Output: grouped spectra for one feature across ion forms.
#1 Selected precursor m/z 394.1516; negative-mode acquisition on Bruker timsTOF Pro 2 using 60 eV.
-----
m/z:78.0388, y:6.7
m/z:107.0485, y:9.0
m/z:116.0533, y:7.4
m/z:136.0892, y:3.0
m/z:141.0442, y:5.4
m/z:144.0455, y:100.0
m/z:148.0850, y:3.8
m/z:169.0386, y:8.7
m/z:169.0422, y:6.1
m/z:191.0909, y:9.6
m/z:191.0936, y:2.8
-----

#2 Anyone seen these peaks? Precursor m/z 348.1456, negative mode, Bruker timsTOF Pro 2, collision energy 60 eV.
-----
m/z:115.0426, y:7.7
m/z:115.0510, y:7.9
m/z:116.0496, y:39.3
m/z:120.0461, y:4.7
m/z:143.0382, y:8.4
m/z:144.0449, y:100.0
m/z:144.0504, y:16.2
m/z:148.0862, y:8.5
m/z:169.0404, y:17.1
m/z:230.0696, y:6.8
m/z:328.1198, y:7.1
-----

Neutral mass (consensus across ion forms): 349.1534 from 394.1516 as [M+HCOO]-; 349.1529 from 348.1456 as [M-H]-
Formula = C19H19N5O2
Fragments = from the [M-H]- precursor, 169.0404 C10H5N2O-, 148.0862 C8H10N3-, 144.0449 C9H6NO-, 116.0496 C8H6N-, 115.0426 C8H5N-
Smiles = CCNc1cc2c(nn1)CCN(C(=O)c1cc3ccccc3[nH]c1=O)C2
